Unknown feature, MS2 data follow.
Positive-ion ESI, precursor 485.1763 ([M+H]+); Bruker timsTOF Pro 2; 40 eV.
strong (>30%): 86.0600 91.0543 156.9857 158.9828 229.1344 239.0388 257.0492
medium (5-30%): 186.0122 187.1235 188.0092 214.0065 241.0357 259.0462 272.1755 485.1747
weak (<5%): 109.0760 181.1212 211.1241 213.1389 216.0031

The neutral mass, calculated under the [M+H]+ assumption, is 485.1763 - 1.0073 = 484.1690 Da.
Accurate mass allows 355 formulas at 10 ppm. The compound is C25H26ClFN4O3 (+2.6 ppm, 14 rings plus double bonds).
Going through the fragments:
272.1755 C16H22N3O+, loss of C9H5ClFNO2
257.0492 C11H11ClFN2O2+, loss of C14H16N2O
239.0388 C11H9ClFN2O+, loss of C14H18N2O2
214.0065 C9H6ClFNO2+, loss of C16H21N3O
187.1235 C12H15N2+, loss of C13H12ClFN2O3
186.0122 C8H6ClFNO+, loss of C17H21N3O2
156.9857 C7H3ClFO+, loss of C18H24N4O2
91.0543 C7H7+, loss of C18H20ClFN4O3; benzyl/tropylium
86.0600 C4H8NO+, loss of C21H19ClFN3O2
Spectrum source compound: Cc1nn(Cc2ccccc2)c(C)c1C1COCCN1C(=O)CNC(=O)c1c(F)cccc1Cl, C25H26ClFN4O3.
Record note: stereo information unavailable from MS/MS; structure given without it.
